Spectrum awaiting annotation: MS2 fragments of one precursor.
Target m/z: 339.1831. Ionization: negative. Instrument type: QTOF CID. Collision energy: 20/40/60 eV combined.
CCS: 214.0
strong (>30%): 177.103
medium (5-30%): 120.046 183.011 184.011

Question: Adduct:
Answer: [M-H]-
Question: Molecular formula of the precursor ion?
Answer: C19H23N4O2-
Question: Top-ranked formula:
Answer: C19H24N4O2
Question: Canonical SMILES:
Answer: Cc1cc(C)c(NC(=O)N2CCN(c3ccccc3O)CC2)c(C)n1
